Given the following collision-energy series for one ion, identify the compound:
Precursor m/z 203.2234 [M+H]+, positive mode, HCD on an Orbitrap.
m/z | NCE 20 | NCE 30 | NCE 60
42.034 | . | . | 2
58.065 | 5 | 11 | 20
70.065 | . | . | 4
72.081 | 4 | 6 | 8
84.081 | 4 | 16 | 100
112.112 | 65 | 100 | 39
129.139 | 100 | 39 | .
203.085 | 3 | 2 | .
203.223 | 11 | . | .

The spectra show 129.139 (C7H17N2+) as the strongest signal at low energy, with 84.081 (C5H10N+) taking its place at high energy.
Label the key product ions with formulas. 129.139 C7H17N2+, 112.112 C7H14N+, 84.081 C5H10N+, 58.065 C3H8N+
Neutral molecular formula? C10H26N4
Identify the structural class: Organonitrogen compounds / Amines
Pathway, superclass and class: Alkaloids; Ornithine alkaloids; Polyamines
Which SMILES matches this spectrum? NCCCNCCCCNCCCN
Library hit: spermine
Organisms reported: Vicia faba, Homo sapiens and others
